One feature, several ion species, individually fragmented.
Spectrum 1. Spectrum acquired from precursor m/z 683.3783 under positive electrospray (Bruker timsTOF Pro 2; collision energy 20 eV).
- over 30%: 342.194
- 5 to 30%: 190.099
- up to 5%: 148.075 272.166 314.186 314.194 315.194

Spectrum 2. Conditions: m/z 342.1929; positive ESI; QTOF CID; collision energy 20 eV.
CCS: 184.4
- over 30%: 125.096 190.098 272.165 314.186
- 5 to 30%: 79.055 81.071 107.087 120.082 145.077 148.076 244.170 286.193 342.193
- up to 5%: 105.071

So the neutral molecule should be 341.1855 from 683.3783 as [2M+H]+, 341.1856 from 342.1929 as [M+H]+.
Composition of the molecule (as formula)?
C18H23N5O2
Q: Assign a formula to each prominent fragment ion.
from the [2M+H]+ precursor, 342.194 C18H24N5O2+
Annotation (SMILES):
C1CCC(NC(=O)C(Cc2ccccc2)n2cnnn2)C2CCOC12
